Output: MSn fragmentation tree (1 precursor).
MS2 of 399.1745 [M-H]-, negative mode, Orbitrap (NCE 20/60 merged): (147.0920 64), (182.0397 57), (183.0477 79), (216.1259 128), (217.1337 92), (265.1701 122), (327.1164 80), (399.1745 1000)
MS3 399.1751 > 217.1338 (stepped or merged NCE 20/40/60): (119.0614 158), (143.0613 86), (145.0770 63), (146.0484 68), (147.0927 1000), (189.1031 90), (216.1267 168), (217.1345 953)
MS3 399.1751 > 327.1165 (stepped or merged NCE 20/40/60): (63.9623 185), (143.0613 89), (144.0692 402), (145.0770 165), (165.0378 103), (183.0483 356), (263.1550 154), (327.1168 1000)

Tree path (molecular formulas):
C22H27N2O3S- -(C9H10O2S)-> C13H17N2O-
C22H27N2O3S- -(C4H8O)-> C18H19N2O2S-
1. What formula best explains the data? C22H28N2O3S
2. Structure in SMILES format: Cc1cc(C)c(S(=O)(=O)Nc2ccc3c(c2)N(C(=O)C(C)C)CCC3)cc1C
